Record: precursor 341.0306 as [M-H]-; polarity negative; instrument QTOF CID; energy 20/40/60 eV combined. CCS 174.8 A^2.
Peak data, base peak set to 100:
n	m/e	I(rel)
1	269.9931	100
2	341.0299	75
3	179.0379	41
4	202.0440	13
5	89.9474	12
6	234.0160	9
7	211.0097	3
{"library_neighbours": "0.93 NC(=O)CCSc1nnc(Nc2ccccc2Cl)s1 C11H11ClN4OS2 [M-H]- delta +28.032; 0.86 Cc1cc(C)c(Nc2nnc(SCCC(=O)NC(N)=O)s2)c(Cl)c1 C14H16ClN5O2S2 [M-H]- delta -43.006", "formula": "C13H15ClN4OS2", "groups": "amide; aniline nitrogen; thioether; benzene ring; aryl chloride", "smiles": "c1(Cl)cc(C)cc(C)c1Nc1nnc(SCCC(N)=O)s1"}
